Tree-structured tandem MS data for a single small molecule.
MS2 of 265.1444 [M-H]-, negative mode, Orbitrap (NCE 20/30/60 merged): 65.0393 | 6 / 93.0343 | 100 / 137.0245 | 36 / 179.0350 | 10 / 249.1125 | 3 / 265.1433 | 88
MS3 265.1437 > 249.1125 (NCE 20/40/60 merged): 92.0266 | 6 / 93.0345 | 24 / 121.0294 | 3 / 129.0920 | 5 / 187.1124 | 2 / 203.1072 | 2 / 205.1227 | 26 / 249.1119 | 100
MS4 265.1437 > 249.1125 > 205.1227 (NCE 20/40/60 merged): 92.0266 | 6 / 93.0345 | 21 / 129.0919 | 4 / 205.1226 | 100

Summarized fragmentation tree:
C15H21O4- -(CH4)-> C14H17O4- -(CO2)-> C13H17O2-
{"formula": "C15H22O4", "class": "Sesquiterpenoids", "np_class": "Terpenoids > Sesquiterpenoids", "smiles": "OC(C)(CCCC(C)C)c1ccc(C(=O)O)cc1O", "name": "S-Sydonic acid", "main_genus": "Aspergillus"}
